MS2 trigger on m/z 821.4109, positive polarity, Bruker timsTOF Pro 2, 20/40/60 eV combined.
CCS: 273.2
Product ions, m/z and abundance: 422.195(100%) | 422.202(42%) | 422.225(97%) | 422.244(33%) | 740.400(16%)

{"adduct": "[2M+Na]+", "formula": "C21H29N5OS"}
